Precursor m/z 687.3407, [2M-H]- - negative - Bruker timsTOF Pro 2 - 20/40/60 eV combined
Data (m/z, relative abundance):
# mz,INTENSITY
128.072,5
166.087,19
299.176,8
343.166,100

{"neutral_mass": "344.1736", "formula": "C19H24N2O4", "precursor_ion": "C38H47N4O8-", "smiles": "CC(c1ccccc1)N1CC(C(=O)N2CCCC(C(=O)O)C2)CC1=O"}
